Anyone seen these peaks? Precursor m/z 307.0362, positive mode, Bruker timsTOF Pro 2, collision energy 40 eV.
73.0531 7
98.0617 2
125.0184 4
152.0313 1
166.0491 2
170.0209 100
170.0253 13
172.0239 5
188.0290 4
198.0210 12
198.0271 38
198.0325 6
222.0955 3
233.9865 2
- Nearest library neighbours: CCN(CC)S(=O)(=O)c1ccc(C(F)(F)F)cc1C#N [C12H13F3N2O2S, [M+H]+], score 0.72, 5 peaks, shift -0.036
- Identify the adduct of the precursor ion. [M+H]+
- What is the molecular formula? C11H9F3N2O3S
- Elemental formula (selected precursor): C11H10F3N2O3S+
- Structural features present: amide; sulfone; nitrile; benzene ring; trifluoromethyl
- What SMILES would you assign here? CNC(=O)CS(=O)(=O)c1ccc(C#N)c(C(F)(F)F)c1
